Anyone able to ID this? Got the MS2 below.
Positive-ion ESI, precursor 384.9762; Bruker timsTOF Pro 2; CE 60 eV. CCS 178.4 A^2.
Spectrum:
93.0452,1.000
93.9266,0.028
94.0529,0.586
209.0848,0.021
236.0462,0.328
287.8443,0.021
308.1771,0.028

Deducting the [M+H]+ adduct from the precursor gives 384.9762 - 1.0073 = 383.9689 Da.
The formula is C13H10BrFN4O2S (-0.7 ppm, RDBE 10).
Subformula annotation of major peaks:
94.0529 C5H6N2+, loss of C8H5BrFN2O2S
93.0452 C5H5N2+, loss of C8H6BrFN2O2S
Best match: 5-bromo-4-cyano-2-fluoro-N-methyl-N-[(pyrazin-2-yl)methyl]benzene-1-sulfonamide (C13H10BrFN4O2S), SMILES CN(Cc1cnccn1)S(=O)(=O)c1cc(Br)c(C#N)cc1F
